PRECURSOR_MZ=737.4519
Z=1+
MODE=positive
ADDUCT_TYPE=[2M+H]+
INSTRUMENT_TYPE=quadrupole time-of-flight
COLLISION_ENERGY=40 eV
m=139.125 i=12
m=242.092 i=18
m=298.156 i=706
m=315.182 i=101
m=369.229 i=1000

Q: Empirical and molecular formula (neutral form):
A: C21H28N4O2
Q: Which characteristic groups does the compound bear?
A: amide, benzene ring, pyrazole
Q: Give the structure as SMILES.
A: CCC(C)n1ncc(C(=O)Nc2cc(C(=O)NCC3CC3)ccc2C)c1C
Q: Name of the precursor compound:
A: 1-(butan-2-yl)-N-{5-[(cyclopropylmethyl)carbamoyl]-2-methylphenyl}-5-methyl-1H-pyrazole-4-carboxamide
